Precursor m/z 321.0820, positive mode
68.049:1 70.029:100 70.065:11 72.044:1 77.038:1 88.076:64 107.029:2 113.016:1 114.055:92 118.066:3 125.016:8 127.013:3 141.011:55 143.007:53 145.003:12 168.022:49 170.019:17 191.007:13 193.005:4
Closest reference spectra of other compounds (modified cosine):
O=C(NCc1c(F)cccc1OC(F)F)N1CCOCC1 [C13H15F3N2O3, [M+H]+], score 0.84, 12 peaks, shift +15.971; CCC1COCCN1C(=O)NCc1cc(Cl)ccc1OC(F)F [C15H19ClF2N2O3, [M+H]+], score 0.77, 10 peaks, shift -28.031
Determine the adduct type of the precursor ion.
[M+H]+
Give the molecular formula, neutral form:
C13H15ClF2N2O3
Give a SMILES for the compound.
O=C(NCc1cc(Cl)ccc1OC(F)F)N1CCOCC1
So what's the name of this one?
N-{[5-chloro-2-(difluoromethoxy)phenyl]methyl}morpholine-4-carboxamide
Instrument:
Bruker timsTOF Pro 2
CE:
40 eV
CCS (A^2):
169.1
